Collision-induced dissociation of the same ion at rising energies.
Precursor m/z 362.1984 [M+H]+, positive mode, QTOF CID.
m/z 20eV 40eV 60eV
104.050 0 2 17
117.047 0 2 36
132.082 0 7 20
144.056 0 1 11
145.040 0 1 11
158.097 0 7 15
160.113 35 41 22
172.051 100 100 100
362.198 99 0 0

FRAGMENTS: 172.051 C9H6N3O+; 160.113 C11H14N+; 158.097 C11H12N+; 145.040 C8H5N2O+; 144.056 C8H6N3+; 132.082 C9H10N+; 117.047 C7H5N2+; 104.050 C7H6N+
FORMULA: C21H23N5O
SMILES: CN(C(=O)c1cccnc1-n1cccn1)C1CCCN(c2ccccc2)C1
